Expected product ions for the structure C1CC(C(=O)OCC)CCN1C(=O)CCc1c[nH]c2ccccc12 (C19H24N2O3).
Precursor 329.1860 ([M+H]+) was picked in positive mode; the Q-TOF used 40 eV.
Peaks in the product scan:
mz,intensity
84.081,110
112.077,315
130.066,999
144.082,26
158.119,305
172.077,39
Collision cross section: 182.1
